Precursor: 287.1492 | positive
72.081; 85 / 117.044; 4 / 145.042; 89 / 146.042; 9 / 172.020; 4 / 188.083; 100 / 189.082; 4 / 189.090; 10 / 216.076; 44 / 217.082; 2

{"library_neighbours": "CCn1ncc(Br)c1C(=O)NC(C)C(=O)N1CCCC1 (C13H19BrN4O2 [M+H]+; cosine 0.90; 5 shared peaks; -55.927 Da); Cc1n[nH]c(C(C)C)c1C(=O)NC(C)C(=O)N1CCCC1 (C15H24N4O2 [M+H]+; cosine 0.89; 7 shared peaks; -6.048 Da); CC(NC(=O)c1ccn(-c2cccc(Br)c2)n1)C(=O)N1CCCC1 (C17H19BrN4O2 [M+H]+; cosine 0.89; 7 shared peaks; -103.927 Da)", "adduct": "[M+H]+", "formula": "C15H18N4O2", "smiles": "CC(NC(=O)c1ccc2cn[nH]c2c1)C(=O)N1CCCC1", "name": "N-[1-oxo-1-(pyrrolidin-1-yl)propan-2-yl]-1H-indazole-6-carboxamide", "instrument": "Bruker timsTOF Pro 2", "collision_energy": "20 eV", "ccs": "168.8"}
